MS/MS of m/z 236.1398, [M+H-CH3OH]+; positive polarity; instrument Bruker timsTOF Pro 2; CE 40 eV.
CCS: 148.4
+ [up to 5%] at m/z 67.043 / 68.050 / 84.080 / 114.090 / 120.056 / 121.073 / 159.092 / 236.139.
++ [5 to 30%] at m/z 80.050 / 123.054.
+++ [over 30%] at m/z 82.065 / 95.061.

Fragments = 123.054 C6H7N2O+; 120.056 C6H6N3+; 114.090 C6H12NO+; 95.061 C5H7N2+; 82.065 C5H8N+; 80.050 C5H6N+
Formula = C13H21N3O3
Rdbe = 5
Groups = amide; methoxy; pyrrolidine; pyrazole
Name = 1-[(2S,4S)-4-methoxy-2-(methoxymethyl)pyrrolidin-1-yl]-2-(1-methyl-1H-pyrazol-3-yl)ethan-1-one
Smiles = COCC1CC(OC)CN1C(=O)Cc1ccn(C)n1
